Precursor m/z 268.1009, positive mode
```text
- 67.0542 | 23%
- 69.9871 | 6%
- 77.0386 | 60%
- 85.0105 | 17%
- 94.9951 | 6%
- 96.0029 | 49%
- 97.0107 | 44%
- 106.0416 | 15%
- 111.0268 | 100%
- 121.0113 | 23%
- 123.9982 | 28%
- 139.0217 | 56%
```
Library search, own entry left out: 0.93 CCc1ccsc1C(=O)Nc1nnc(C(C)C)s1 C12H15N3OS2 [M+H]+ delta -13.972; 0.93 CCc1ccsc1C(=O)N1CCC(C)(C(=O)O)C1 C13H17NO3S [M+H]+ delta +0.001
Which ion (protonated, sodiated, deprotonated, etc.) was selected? [M+H-NH3]+
Monoisotopic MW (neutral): 284.1195
Candidate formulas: C13H20N2O3S (+2.5 ppm), C9H20N2O8 (-6.3 ppm), C15H18F2O3 (-7.8 ppm); 29 CHNOPSFCl formulas within 10 ppm
Deduce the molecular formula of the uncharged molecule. C13H20N2O3S
Annotate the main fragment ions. 139.0217 C7H7OS+; 123.9982 C6H4OS+; 111.0268 C6H7S+; 97.0107 C5H5S+; 96.0029 C5H4S+
Which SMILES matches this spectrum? CCc1ccsc1C(=O)N(CCOC)C(C)C(N)=O
Instrument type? Bruker timsTOF Pro 2
Which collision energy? 60 eV
CCS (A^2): 155.0
